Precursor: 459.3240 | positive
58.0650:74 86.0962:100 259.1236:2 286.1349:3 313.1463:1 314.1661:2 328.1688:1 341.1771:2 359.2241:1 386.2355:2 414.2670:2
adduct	[M+H]+
formula	C28H38N6
precursor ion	C28H39N6+
fragments	286.1349 C19H16N3+; 86.0962 C5H12N+; 58.0650 C3H8N+
smiles	Cc1cc(NCCCN(C)C)c2ccc3c(ccc4c(NCCCN(C)C)cc(C)nc43)c2n1
instrument	Orbitrap ID-X
collision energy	60% (normalized)
